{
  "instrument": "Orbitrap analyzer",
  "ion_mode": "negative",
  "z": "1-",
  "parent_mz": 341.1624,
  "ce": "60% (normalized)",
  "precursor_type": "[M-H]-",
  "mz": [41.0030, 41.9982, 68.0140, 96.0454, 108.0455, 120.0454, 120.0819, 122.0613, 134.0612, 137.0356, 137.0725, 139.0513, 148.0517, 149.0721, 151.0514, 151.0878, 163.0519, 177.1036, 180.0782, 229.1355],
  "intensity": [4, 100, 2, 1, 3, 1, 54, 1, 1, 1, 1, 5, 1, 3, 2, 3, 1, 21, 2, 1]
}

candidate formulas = C10H24ClFN8O2 (+0.6 ppm), C18H22N4O3 (+1.4 ppm), C16H24F2N4S (+2.1 ppm), C15H29ClF2N2S (-3.3 ppm); 22 CHNOPSFCl formulas within 5 ppm
formula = C18H22N4O3
fragments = 177.1036 C10H13N2O-, 120.0819 C8H10N-, 41.9982 CNO-
groups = amide; tertiary amine; benzene ring; pyrrolidine; pyrimidine
smiles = O=c1cc(C2CCN(CC(=O)Nc3cc(C)cc(C)c3)C2)[nH]c(=O)[nH]1
